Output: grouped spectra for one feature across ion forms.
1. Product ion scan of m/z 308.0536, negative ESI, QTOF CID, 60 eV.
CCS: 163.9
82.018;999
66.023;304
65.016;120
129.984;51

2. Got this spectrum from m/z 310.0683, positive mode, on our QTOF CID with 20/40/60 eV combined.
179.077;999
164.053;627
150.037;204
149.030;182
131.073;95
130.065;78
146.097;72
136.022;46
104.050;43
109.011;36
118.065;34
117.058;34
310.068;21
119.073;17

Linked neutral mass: 309.0609 from 308.0536 as [M-H]-, 309.0610 from 310.0683 as [M+H]+
Formula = C13H15N3O2S2
Fragments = from the [M-H]- precursor, 129.984 C3H2N2O2S-, 66.023 C3H2N2-, 65.016 C3HN2-
Smiles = C1(C)Sc2ccccc2N(S(=O)(=O)c2c[nH]cn2)C1C
